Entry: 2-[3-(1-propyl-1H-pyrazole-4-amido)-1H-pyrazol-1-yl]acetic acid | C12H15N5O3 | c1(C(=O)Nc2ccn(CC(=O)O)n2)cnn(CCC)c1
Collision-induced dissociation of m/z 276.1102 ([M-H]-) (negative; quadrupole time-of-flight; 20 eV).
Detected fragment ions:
- intense: 152.083 [C7H10N3O-]
- moderate: 276.110 [C12H14N5O3-] 232.120 [C11H14N5O-] 109.077 [C6H9N2-]
- faint: 190.074 [C8H8N5O-]
Collision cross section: 161.8
